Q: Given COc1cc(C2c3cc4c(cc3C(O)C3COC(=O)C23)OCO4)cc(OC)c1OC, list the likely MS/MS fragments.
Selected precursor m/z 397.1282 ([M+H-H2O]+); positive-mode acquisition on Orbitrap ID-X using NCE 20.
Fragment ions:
# high (30-100%)
313.108
# mid (5-30%)
282.089,229.050,397.129,185.060
# low (0-5%)
181.086,298.084,338.115
